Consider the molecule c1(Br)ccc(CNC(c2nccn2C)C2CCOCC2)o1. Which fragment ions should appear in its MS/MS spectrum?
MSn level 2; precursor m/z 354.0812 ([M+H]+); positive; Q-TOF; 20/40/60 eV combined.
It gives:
strong (>30%): 149.108 [C9H13N2+] 179.119 [C10H15N2O+]
medium (5-30%): 83.061 [C4H7N2+] 95.061 [C5H7N2+] 96.069 [C5H8N2+] 130.950 [C4H4Br+] 133.077 [C8H9N2+] 134.085 [C8H10N2+] 147.093 [C9H11N2+] 158.945 [C5H4BrO+] 161.108 [C10H13N2+] 354.082 [C15H21BrN3O2+]
CCS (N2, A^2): 168.6
